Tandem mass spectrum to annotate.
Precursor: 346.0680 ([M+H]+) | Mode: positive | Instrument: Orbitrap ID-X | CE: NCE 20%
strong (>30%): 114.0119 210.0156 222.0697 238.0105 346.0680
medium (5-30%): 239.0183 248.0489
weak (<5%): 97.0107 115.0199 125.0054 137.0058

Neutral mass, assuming [M+H]+: 346.0680 - 1.0073 = 345.0607 Da.
Formula: C16H15N3O2S2, +0.4 ppm, RDBE 11 (one of 54 candidates at 5 ppm).
My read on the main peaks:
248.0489 C11H10N3O2S+, loss of C5H6S
238.0105 C9H8N3OS2+, loss of C7H8O
222.0697 C10H12N3OS+, loss of C6H4OS
210.0156 C8H8N3S2+, loss of C8H8O2
125.0054 C6H5OS+, loss of C10H11N3OS
114.0119 C3H4N3S+, loss of C13H12O2S
97.0107 C5H5S+, loss of C11H11N3O2S
The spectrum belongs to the C16H15N3O2S2 compound Cc1ccc(OCc2nnc(NC(=O)Cc3cccs3)s2)cc1.
